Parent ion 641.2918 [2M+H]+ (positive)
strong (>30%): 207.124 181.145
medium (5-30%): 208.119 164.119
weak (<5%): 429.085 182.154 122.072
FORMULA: C14H20N6OS
FRAGMENTS: 208.119 C9H14N5O+; 207.124 C10H15N4O+; 181.145 C9H17N4+; 164.119 C9H14N3+
RDBE: 8
GROUPS: urea; thiazole
SMILES: N(CCCc1nnc2n1CCCC2)C(=O)Nc1nc(C)cs1
NAME: 3-(4-methyl-1,3-thiazol-2-yl)-1-(3-{5H,6H,7H,8H-[1,2,4]triazolo[4,3-a]pyridin-3-yl}propyl)urea
INSTRUMENT: Bruker timsTOF Pro 2
COLLISION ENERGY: 60 eV
CCS: 222.7
